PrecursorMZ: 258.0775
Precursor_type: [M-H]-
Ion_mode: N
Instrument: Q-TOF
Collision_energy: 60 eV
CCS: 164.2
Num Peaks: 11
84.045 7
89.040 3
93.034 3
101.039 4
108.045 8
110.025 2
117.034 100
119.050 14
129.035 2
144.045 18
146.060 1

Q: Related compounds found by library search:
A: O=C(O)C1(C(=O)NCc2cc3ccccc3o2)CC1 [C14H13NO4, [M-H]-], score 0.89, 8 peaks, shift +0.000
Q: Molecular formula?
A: C14H13NO4
Q: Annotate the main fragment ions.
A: 144.045 C9H6NO-; 119.050 C8H7O-; 117.034 C8H5O-
Q: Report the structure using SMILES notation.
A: c1(CNC(=O)C2CC2C(=O)O)cc2ccccc2o1
